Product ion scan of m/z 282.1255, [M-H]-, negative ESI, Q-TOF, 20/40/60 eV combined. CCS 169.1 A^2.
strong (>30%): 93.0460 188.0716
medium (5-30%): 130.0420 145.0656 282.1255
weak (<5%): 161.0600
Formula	C16H17N3O2
Smiles	CCc1ccc2occ(C(=O)NC(C)c3cc[nH]n3)c2c1
Name	5-ethyl-N-[1-(1H-pyrazol-3-yl)ethyl]-1-benzofuran-3-carboxamide
